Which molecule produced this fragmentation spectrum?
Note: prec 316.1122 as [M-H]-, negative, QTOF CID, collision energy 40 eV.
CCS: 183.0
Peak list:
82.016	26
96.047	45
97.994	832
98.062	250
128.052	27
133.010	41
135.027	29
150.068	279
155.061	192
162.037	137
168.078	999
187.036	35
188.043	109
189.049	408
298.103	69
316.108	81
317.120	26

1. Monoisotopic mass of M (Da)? 317.1198
2. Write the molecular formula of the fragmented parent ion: C16H18N3O2S-
3. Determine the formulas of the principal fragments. 298.103 C16H16N3OS-; 189.049 C10H9N2S-; 98.062 C5H8NO-; 97.994 C3H2N2S-; 96.047 C5H6NO-
4. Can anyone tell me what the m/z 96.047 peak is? C5H6NO-
5. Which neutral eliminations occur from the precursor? H2O (water) to 298.103
6. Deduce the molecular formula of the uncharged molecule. C16H19N3O2S
7. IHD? 9
8. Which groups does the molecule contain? alcohol; urea; benzene ring; piperidine; thiazole
9. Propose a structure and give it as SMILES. O=C(Nc1ncc(Cc2ccccc2)s1)N1CCCC(O)C1
